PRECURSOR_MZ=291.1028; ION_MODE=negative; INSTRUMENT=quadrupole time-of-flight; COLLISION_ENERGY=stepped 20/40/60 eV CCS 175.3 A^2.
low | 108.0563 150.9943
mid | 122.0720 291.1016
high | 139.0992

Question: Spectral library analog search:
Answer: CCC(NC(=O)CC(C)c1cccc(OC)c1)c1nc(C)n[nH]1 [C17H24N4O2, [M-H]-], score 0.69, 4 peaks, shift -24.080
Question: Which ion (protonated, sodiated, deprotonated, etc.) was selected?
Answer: [M-H]-
Question: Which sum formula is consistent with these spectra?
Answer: C14H17ClN4O
Question: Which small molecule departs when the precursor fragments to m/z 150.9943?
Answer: C6H12N4
Question: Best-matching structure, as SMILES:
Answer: CCC(NC(=O)Cc1cccc(Cl)c1)c1nc(C)n[nH]1
